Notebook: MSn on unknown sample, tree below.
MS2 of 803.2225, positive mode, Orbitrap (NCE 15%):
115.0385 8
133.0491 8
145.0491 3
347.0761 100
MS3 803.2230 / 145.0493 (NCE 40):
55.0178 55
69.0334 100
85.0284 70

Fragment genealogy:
C34H43O22+, minus C28H34O18 gives C6H9O4+
What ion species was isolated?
[M+H]+
Molecular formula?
C34H42O22
What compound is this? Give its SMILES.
COc1cc(-c2oc3cc(O)c(OC)c(O)c3c(=O)c2OC2OC(COC3OC(CO)C(O)C(O)C3O)C(O)C(O)C2OC2OCC(O)(CO)C2O)ccc1O
Known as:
3-O-[b-D-Apiofuranosyl-(1-2)-[b-D-glucopyranosyl-(
What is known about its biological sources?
Spinacia oleracea
